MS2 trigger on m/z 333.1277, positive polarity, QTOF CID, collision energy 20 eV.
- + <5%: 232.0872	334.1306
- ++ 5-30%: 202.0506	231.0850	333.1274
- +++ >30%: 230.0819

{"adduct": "[M+H]+", "formula": "C17H20N2O3S", "rdbe": "9", "smiles": "CCOC(=O)c1nc(-c2ccccc2)oc1CN1CCSCC1"}
